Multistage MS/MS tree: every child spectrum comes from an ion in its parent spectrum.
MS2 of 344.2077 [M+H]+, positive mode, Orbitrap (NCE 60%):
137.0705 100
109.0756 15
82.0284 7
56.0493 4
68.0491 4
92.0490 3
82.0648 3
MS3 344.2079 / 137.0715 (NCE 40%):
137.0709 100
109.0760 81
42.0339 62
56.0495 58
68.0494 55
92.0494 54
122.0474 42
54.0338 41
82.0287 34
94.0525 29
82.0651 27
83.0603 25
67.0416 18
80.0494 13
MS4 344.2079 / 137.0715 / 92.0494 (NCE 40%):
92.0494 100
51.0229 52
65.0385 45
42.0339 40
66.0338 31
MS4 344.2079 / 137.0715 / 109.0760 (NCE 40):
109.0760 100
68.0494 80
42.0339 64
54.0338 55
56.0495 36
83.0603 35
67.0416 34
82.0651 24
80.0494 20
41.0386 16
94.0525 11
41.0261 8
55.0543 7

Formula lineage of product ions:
C18H26N5O2+, minus C11H17N3O gives C7H9N2O+, minus CH3NO gives C6H6N+
C18H26N5O2+, minus C11H17N3O gives C7H9N2O+, minus CO gives C6H9N2+
Molecular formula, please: C18H25N5O2. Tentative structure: C12CCN(C(=O)c3cn(C)nc3CC)C1(c1nnc(C(C)C)o1)CC2.
